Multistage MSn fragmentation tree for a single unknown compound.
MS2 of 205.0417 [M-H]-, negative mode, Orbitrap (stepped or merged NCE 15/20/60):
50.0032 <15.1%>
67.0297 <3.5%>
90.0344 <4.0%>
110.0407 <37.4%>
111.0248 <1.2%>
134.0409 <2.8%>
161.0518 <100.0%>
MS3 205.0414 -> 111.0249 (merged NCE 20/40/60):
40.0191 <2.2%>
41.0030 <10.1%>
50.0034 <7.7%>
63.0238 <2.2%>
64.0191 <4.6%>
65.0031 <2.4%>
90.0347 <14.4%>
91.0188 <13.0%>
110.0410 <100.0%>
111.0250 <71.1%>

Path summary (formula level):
C10H6FN2O2- -(C4H2N2O)-> C6H4FO-
Formula	C10H7FN2O2
Smiles	O=C(O)c1cc(F)ccc1-n1ccnc1
Name	5-fluoro-2-(1H-imidazol-1-yl)benzoic acid
